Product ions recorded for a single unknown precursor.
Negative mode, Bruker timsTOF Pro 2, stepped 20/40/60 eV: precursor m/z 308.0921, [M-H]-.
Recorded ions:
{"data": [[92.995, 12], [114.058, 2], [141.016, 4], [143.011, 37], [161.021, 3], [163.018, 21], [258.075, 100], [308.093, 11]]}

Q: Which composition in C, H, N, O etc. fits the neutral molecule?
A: C13H15F4NO3
Q: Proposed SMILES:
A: CCC(CO)(CO)NC(=O)c1cc(C(F)(F)F)ccc1F
